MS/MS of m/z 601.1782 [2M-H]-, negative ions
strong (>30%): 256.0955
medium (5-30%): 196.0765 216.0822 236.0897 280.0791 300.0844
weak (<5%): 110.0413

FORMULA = C14H14F3NO3
FRAGMENTS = 280.0791 C14H12F2NO3-; 256.0955 C13H13F3NO-; 236.0897 C13H12F2NO-; 110.0413 C6H5FN-
RDBE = 7
NAME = 3-(4,4-difluorocyclohexaneamido)-4-fluorobenzoic acid
SMILES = O=C(O)c1ccc(F)c(NC(=O)C2CCC(F)(F)CC2)c1
INSTRUMENT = Bruker timsTOF Pro 2
COLLISION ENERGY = 60 eV
CCS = 236.3
